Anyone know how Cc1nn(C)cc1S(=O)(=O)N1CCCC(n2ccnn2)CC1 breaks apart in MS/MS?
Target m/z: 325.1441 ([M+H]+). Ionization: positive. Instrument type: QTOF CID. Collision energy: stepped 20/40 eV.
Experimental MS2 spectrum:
256.112:999[C11H18N3O2S+] 159.023:820 202.065:111[C7H12N3O2S+] 96.082:39[C6H10N+] 111.056:33 188.050:26[C6H10N3O2S+]
Ion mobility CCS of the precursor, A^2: 173.9
